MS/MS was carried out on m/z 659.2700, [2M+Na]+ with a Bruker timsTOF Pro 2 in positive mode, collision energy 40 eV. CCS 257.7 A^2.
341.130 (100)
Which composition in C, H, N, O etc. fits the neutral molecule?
C17H22N2O2S
